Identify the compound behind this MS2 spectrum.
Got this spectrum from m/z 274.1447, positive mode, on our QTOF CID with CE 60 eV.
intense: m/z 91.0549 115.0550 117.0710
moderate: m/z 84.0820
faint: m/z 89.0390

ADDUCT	[M+H]+
FORMULA	C16H19NO3
SMILES	c1ccc2c(c1)CCC2C(=O)NC1(C(=O)O)CCCC1
NAME	1-(2,3-dihydro-1H-indene-1-amido)cyclopentane-1-carboxylic acid
